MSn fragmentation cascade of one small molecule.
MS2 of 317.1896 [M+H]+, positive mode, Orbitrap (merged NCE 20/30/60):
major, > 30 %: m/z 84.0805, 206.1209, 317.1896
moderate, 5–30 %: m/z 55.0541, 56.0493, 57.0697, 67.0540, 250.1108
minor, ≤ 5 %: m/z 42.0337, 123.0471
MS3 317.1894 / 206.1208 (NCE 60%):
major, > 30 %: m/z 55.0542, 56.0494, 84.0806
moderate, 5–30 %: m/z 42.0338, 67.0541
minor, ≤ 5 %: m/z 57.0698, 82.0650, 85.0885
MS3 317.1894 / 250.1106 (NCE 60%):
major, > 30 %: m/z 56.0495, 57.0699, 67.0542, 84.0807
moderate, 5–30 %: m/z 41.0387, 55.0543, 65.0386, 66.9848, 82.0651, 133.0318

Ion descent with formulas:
C15H29N2O3S+, minus C6H9NO gives C9H20NO2S+
Formula	C15H28N2O3S
Smiles	CC(C)CS(=O)(=O)C1CCN(C(=O)NC2CCCC2)CC1
